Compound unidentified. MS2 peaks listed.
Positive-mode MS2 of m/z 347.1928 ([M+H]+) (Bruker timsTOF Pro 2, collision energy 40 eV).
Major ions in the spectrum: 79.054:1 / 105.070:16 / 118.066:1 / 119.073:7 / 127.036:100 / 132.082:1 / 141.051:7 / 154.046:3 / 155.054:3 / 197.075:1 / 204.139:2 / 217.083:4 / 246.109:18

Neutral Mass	346.1857
Precursor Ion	C20H25F2N2O+
Fragments	246.109 C15H14F2N+, 141.051 C8H7F2+, 127.036 C7H5F2+, 119.073 C8H9N+, 105.070 C8H9+
Formula	C20H24F2N2O
Rdbe	9
Groups	alcohol, secondary amine, tertiary amine, benzene ring, piperidine, aryl fluoride
Smiles	OC1CCN(Cc2ccc(CNCc3ccc(F)cc3F)cc2)CC1
Name	1-{[4-({[(2,4-difluorophenyl)methyl]amino}methyl)phenyl]methyl}piperidin-4-ol
